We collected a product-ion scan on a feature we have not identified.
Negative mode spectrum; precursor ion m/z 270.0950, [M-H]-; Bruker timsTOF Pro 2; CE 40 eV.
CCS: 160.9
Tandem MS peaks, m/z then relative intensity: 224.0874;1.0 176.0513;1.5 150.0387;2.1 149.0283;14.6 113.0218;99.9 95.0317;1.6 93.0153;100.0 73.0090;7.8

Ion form [M-H]-; neutral M computed as 270.0950 + 1.0073 = 271.1023.
There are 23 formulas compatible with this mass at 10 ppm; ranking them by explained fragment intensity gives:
C13H15F2NO3 +1.0 ppm, 100%
C6H15F2N7OS -1.5 ppm, 100%
C7H16F2N5O2P +4.8 ppm, 100%
C6H12F3N7O2 +6.7 ppm, 100%
The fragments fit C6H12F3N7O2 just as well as C13H15F2NO3, but the true formula is C13H15F2NO3 (+1.0 ppm, RDBE 6).
Fragments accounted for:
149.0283 C8H4FNO-, loss of C5H10FO2
113.0218 C6H3F2-, loss of C7H11NO3
Identified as CC(C)CN(CC(=O)O)C(=O)c1cc(F)ccc1F (molecular formula C13H15F2NO3).
